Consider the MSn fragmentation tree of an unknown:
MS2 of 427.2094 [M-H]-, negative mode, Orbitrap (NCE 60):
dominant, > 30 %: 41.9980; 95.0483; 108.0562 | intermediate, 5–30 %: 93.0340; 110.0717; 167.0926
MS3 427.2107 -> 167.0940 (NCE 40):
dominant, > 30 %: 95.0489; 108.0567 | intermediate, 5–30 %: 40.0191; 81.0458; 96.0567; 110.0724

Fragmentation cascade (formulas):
C21H27N6O4- -(C14H16N2O3)-> C7H11N4O-
formula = C21H28N6O4
smiles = CNC(=O)Cn1nc(NC(=O)NC(C)c2ccc(OCC(=O)NC3CC3)cc2)cc1C
